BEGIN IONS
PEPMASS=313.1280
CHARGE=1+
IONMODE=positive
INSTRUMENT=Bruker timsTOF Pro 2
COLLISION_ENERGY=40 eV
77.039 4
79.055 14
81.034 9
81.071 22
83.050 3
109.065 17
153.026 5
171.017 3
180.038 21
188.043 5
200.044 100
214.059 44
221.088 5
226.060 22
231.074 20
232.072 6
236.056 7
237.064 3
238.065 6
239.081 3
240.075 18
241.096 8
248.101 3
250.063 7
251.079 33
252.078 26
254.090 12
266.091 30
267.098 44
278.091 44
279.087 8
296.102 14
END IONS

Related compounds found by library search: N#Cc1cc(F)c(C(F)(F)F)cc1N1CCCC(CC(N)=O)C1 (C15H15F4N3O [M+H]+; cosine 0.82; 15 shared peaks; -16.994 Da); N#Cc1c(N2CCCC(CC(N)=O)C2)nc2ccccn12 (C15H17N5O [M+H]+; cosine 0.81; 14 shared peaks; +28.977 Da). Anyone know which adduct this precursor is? [M+H]+. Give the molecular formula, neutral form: C14H15F3N4O. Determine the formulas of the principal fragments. 278.091 C14H11F3N3+, 267.098 C13H12F3N3+, 251.079 C13H10F3N2+, 214.059 C9H7F3N3+, 200.044 C8H5F3N3+. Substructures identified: amide, nitrile, pyridine, piperidine, trifluoromethyl. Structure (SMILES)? N#Cc1ccc(C(F)(F)F)nc1N1CCCC(CC(N)=O)C1. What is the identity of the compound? 2-{1-[3-cyano-6-(trifluoromethyl)pyridin-2-yl]piperidin-3-yl}acetamide.
